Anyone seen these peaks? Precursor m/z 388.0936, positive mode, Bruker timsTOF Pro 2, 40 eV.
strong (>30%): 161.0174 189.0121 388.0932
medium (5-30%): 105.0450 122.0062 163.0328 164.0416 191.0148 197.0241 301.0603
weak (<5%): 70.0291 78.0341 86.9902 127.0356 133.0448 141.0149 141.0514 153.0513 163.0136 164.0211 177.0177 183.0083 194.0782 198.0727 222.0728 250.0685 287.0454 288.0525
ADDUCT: [M+H]+
FORMULA: C19H15F2N3O2S
FRAGMENTS: 189.0121 C9H5N2OS+, 163.0328 C8H7N2S+, 127.0356 C7H5F2+
RDBE: 13
NAME: 2-(2,4-difluorophenyl)-4-[2-(pyridin-2-yl)-1,3-thiazole-5-carbonyl]morpholine
SMILES: O=C(c1cnc(-c2ccccn2)s1)N1CCOC(c2ccc(F)cc2F)C1
